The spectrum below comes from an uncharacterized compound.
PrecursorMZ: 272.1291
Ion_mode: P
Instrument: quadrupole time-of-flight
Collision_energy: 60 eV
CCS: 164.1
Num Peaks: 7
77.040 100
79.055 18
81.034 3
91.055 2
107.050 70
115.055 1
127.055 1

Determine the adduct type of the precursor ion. [M+H]+. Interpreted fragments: 107.050 C7H7O+; 81.034 C5H5O+; 79.055 C6H7+; 77.040 C6H5+. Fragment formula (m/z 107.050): C7H7O+. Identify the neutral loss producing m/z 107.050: C9H11NO2. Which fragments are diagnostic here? 77.040 = phenyl. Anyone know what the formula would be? C16H17NO3. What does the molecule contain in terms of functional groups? amide, phenol, benzene ring, furan. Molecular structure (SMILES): CN(Cc1cccc(O)c1)C(=O)C1CC1c1ccco1.
